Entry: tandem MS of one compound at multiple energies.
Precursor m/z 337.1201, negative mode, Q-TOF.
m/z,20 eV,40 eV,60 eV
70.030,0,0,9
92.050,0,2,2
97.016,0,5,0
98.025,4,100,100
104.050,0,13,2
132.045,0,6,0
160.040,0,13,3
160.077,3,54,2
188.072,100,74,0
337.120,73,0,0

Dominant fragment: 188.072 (C11H10NO2-) at low energy, 98.025 (C4H4NO2-) at high energy.
- Which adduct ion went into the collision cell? [M-H]-
- Fragment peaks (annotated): 188.072 C11H10NO2-; 160.077 C10H10NO-; 160.040 C9H6NO2-; 104.050 C7H6N-; 98.025 C4H4NO2-
- Composition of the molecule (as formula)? C19H18N2O4
- 2D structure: O=C(O)c1ccc(CNC(=O)C2CC(=O)N(c3ccccc3)C2)cc1
